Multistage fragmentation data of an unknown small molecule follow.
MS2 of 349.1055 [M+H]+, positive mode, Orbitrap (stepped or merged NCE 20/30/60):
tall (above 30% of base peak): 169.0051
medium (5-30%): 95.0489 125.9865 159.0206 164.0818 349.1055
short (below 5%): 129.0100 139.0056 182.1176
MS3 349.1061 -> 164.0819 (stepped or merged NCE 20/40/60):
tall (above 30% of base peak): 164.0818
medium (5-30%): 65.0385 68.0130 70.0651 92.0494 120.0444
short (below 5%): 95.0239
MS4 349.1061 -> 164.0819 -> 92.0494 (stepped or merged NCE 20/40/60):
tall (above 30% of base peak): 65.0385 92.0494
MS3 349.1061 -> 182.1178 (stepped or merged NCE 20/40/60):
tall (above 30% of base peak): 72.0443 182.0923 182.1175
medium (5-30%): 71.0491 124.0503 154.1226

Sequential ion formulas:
C16H18ClN4O3+ -(C8H8ClNO2)-> C8H10N3O+
Question: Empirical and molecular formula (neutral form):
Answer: C16H17ClN4O3
Question: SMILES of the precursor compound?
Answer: COc1cc(C(=O)NC2CCN(c3cc(=O)[nH]cn3)C2)ccc1Cl
